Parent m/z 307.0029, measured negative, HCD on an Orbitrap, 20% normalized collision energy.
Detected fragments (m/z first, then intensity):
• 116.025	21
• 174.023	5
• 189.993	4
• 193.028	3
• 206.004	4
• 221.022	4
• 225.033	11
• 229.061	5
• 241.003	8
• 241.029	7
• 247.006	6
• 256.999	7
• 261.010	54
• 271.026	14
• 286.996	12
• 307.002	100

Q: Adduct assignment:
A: [M-H]-
Q: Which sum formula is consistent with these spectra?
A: C12H6ClFN4O3
Q: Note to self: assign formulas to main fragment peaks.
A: 271.026 C12H4FN4O3-, 261.010 C12H5ClFN3O-, 116.025 C6H2N3-
Q: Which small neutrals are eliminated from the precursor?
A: ClH (hydrogen chloride) to 271.026, NO2 (a nitro radical) to 261.010
Q: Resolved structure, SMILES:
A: N(c1cc(F)cc(Cl)c1)c1ccc2nonc2c1[N+](=O)[O-]
